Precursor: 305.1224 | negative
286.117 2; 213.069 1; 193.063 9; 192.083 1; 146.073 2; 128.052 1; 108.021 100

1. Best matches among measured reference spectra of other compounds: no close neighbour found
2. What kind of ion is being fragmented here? [M-H]-
3. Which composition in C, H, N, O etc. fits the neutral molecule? C15H16F2N4O
4. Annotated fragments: 108.021 C4H2N3O-
5. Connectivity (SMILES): FC1(F)CCC(C(=O)Nc2cnn(Cc3ccncc3)c2)C1
6. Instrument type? Bruker timsTOF Pro 2
7. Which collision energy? 40 eV
8. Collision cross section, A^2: 177.1
